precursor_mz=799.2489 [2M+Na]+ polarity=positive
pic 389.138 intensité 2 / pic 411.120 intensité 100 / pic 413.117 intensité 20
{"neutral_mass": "388.1302", "formula": "C19H21ClN4O3", "precursor_ion": "C38H42Cl2N8NaO6+", "instrument": "Bruker timsTOF Pro 2", "collision_energy": "20 eV", "ccs": "263.3"}
